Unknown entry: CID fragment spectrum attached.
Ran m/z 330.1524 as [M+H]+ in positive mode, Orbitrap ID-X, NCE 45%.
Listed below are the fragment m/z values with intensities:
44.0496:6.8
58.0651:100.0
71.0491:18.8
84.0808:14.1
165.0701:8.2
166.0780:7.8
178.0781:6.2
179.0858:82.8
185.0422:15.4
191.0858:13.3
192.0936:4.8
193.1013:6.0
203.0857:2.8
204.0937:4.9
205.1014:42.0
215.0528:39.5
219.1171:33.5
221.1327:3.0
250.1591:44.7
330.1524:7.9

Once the [M+H]+ adduct is accounted for, M = 330.1524 - 1.0073 = 329.1451 Da.
Considering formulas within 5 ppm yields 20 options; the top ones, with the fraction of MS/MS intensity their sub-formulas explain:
C10H25FN5O2PS +0.2 ppm, 96%
C19H23NO2S +0.5 ppm, 99%
C9H21F2N7O2S +1.7 ppm, 93%
Top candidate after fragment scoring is C19H23NO2S at +0.5 ppm with RDBE 9.
Key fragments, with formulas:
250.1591 C18H20N+, loss of CH4O2S
215.0528 C13H11OS+, loss of C6H13NO
205.1014 C16H13+, loss of C3H11NO2S
179.0858 C14H11+, loss of C5H13NO2S
58.0651 C3H8N+, loss of C16H16O2S; dimethyliminium
The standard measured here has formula C19H23NO2S and structure CN(C)CCCC1c2ccccc2-c2ccccc2CS1(=O)=O.
